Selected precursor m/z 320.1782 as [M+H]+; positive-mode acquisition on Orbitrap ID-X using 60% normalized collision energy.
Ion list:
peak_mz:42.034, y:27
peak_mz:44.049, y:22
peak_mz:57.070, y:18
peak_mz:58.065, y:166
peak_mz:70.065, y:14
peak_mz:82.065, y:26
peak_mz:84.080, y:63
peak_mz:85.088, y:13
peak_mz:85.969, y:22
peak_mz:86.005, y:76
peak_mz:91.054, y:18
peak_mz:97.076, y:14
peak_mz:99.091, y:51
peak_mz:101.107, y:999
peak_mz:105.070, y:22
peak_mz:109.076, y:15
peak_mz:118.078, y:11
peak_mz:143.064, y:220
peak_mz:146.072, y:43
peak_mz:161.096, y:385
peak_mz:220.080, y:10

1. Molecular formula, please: C17H25N3OS
2. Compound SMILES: CN1CCN(C(=S)NC(=O)c2ccc(C(C)(C)C)cc2)CC1
